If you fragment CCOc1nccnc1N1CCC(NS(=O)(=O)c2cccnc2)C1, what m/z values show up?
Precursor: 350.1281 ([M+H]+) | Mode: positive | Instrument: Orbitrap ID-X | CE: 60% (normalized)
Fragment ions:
{"peak_list": [[97.039, 27, "C4H5N2O+"], [124.050, 55, "C5H6N3O+"], [125.058, 20, "C5H7N3O+"], [136.050, 37, "C6H6N3O+"], [147.055, 29, "C8H7N2O+"], [162.066, 43, "C8H8N3O+"], [163.074, 24, "C8H9N3O+"], [164.082, 100, "C8H10N3O+"]]}
